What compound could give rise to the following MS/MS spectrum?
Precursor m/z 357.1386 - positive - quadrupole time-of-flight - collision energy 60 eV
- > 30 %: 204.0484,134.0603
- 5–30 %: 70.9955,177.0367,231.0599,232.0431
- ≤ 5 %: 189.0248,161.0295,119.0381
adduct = [M+H]+
neutral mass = 356.1307
precursor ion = C18H21N4O2S+
fragments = 232.0431 C12H10NO2S+; 231.0599 C12H11N2OS+; 204.0484 C11H10NOS+
formula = C18H20N4O2S
rdbe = 11
groups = amide, methoxy, benzene ring, imidazole, thiazole
smiles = COc1ccc(-c2nc(CC(=O)NCCCn3ccnc3)cs2)cc1
